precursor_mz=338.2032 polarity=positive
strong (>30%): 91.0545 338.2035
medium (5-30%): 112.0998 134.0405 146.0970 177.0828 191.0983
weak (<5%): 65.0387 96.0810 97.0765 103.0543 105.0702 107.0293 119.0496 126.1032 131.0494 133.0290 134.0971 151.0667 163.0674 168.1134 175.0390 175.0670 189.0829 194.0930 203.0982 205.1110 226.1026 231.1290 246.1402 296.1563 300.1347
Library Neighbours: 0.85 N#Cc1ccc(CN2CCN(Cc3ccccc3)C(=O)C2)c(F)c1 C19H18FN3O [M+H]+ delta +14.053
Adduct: [M+H]+
Neutral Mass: 337.1954
Candidate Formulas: C21H24FN3 (+1.5 ppm), C13H31N5OS2 (-3.2 ppm), C20H29ClFN (-4.0 ppm); 23 CHNOPSFCl formulas within 10 ppm
Formula: C21H24FN3
Fragments: 191.0983 C11H12FN2+; 134.0405 C8H5FN+; 91.0545 C7H7+
Smiles: CC1CCN(Cc2cccc(F)c2C#N)CCN1Cc1ccccc1
Instrument: Bruker timsTOF Pro 2
Collision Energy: stepped 20/40/60 eV
Ccs: 174.2
